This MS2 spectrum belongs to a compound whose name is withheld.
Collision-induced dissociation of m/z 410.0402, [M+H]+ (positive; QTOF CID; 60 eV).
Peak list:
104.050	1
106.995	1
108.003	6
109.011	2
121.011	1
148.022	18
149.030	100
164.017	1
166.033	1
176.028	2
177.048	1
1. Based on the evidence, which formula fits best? C17H16ClN3O3S2
2. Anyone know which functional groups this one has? amide, sulfonamide, benzene ring, thiazole, aryl chloride
3. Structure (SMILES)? Cc1nc2ccc(S(=O)(=O)N(C)CC(=O)Nc3cccc(Cl)c3)cc2s1
